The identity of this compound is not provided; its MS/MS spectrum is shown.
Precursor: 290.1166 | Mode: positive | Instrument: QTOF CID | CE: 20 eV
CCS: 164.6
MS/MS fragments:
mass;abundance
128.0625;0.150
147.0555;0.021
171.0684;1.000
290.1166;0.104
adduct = [M+H]+
formula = C12H12FN7O
smiles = O=c1n(Cc2ncnn2CCF)nnn1-c1ccccc1
